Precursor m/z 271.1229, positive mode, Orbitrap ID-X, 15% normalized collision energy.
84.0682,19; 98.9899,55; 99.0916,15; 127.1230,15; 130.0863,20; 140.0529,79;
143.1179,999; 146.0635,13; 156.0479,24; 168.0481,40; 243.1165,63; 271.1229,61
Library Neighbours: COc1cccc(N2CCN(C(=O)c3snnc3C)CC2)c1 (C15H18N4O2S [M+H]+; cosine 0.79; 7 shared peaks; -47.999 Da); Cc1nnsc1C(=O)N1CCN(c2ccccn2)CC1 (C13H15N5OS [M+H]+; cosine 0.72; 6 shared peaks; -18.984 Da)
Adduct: [M+H]+
Formula: C11H18N4O2S
Smiles: Cc1nnsc1C(=O)N1CCN(CC(C)O)CC1
